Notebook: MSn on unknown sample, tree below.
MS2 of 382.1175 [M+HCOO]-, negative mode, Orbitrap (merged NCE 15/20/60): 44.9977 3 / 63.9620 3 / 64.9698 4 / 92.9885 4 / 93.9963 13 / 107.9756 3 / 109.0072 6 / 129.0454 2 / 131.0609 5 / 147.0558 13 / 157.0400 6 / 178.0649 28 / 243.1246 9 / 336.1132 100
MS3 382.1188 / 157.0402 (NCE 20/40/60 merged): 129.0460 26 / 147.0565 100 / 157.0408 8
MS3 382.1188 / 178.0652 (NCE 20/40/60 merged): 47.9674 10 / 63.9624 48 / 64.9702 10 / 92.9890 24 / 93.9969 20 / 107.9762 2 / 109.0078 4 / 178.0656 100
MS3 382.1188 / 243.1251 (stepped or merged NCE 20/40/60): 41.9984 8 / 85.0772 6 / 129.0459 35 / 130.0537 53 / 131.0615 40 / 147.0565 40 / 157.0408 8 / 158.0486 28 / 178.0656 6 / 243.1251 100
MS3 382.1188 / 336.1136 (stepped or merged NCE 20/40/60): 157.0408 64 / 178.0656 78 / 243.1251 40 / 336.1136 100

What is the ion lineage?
C15H20N5O5S-, minus C10H8N2O3 gives C5H12N3O2S-
C15H20N5O5S-, minus C2H5NO4S gives C13H15N4O-
C15H20N5O5S-, minus CH2O2 gives C14H18N5O3S-
Q: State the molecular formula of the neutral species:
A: C14H19N5O3S
Q: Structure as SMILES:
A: CNS(=O)(=O)N1CCN(C(=O)Cc2c[nH]c3ncccc23)CC1
